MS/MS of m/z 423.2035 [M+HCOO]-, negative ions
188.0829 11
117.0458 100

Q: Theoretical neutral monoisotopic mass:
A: 378.2056
Q: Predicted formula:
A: C22H26N4O2
Q: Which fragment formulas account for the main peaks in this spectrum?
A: 188.0829 C10H10N3O-; 117.0458 C7H5N2-
Q: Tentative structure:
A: O=C(CCn1cnc2ccccc21)NCc1ccccc1CN1CCOCC1
Q: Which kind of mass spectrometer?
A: Bruker timsTOF Pro 2
Q: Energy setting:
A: 40 eV
Q: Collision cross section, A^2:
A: 207.2
